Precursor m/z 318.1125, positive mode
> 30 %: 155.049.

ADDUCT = [M+H]+
FORMULA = C20H15NO3
FRAGMENTS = 155.049 C11H7O+
RDBE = 14
NAME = 3-hydroxy-3-[2-(2-naphthyl)-2-oxoethyl]-1,3-dihydro-2H-indol-2-one
SMILES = O=C(CC1(O)C(=O)Nc2ccccc21)c1ccc2ccccc2c1
INSTRUMENT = Orbitrap ID-X
COLLISION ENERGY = NCE 15%
